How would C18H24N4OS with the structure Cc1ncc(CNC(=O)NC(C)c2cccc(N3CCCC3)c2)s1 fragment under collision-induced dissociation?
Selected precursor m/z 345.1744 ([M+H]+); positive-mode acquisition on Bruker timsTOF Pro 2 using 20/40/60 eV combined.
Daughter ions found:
345.1747 = 28 <C18H25N4OS+>
328.1471 = 5 <C18H22N3OS+>
285.1420 = 4
233.1526 = 4 <C13H19N3O+>
217.1338 = 13 <C13H17N2O+>
175.0866 = 6 <C10H11N2O+>
174.1282 = 100 <C12H16N+>
172.1125 = 19 <C12H14N+>
155.0277 = 11 <C6H7N2OS+>
132.0808 = 10 <C9H10N+>
129.0485 = 4 <C5H9N2S+>
112.0218 = 7 <C5H6NS+>
100.0218 = 5 <C4H6NS+>
Collision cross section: 175.4
